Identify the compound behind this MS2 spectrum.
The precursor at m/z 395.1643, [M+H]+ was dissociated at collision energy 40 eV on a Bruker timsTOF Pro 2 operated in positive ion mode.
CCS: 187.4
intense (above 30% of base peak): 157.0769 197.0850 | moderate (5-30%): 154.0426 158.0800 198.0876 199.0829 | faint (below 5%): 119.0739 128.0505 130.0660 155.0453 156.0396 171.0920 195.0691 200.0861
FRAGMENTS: 197.0850 C10H14ClN2+; 195.0691 C10H12ClN2+; 157.0769 C10H9N2+; 154.0426 C8H9ClN+
FORMULA: C22H23ClN4O
RDBE: 13
SMILES: O=C(CCc1cnn(-c2ccccc2)c1)N1CCN(c2cccc(Cl)c2)CC1
